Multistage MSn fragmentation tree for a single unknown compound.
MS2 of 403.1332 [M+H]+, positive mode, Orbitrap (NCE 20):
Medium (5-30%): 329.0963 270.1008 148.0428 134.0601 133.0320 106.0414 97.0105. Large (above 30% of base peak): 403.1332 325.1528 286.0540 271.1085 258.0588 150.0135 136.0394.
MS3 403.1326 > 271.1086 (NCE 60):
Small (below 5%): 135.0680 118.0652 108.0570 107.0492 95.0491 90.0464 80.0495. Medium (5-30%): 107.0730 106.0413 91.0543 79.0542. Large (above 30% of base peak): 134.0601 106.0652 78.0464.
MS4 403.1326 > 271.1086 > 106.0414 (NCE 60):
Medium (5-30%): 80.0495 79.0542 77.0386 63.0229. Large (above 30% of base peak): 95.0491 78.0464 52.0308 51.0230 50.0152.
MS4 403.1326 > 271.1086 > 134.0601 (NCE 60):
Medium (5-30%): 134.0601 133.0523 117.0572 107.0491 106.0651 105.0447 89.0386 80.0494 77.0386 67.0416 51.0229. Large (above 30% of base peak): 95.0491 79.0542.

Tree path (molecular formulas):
C20H23N2O5S+ -(C5H8O2S)-> C15H15N2O3+ -(C8H9N2O2)-> C7H6O+
C20H23N2O5S+ -(C5H8O2S)-> C15H15N2O3+ -(C7H7NO2)-> C8H8NO+
Molecular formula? C20H22N2O5S
Report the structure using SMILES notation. CCOC(=O)C1CSC(Cc2ccc(OCc3ccc([N+](=O)[O-])cc3)cc2)N1
